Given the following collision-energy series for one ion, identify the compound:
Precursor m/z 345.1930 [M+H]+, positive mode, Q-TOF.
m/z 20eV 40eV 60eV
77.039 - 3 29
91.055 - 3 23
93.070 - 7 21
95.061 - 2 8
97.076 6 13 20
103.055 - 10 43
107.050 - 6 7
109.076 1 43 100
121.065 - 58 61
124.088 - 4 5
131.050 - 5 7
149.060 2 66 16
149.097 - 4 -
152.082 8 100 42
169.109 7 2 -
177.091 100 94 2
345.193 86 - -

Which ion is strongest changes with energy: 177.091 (C11H13O2+) at the low end, 109.076 (C6H9N2+) at the high end.
fragments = 177.091 C11H13O2+, 152.082 C7H10N3O+, 149.060 C9H9O2+, 121.065 C8H9O+, 109.076 C6H9N2+, 103.055 C8H7+, 97.076 C5H9N2+, 93.070 C7H9+
formula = C18H24N4O3
smiles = CCOc1ccc2c(c1)C(NC(=O)NCc1cc(C)nn1C)CCO2
